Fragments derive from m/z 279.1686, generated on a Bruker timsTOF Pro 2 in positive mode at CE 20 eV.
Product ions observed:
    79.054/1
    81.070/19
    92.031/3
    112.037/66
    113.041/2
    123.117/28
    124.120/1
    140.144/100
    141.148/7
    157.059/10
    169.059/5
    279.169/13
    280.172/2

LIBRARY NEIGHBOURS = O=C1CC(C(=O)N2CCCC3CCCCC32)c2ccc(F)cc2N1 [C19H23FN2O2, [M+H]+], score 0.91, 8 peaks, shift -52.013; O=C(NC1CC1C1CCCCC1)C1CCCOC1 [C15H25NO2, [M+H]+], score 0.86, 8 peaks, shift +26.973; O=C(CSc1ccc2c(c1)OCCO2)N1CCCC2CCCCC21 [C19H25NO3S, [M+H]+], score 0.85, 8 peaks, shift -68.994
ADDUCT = [M+H]+
CANDIDATE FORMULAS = C15H25ClF2 (+0.1 ppm), C9H23N6O2P (-2.5 ppm), C13H21F3N2O (+2.6 ppm), C11H26N4S2 (+5.2 ppm), C13H24F2N2S (-5.4 ppm); 13 CHNOPSFCl formulas within 10 ppm
FORMULA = C13H21F3N2O
FRAGMENTS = 169.059 C5H8F3N2O+, 157.059 C4H8F3N2O+, 140.144 C9H18N+, 123.117 C9H15+, 112.037 C3H5F3N+, 92.031 C3H4F2N+, 81.070 C6H9+
GROUPS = amide, secondary amine, trifluoromethyl
SMILES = O=C(CNCC(F)(F)F)NC1CC1C1CCCCC1
NAME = N-(2-cyclohexylcyclopropyl)-2-[(2,2,2-trifluoroethyl)amino]acetamide
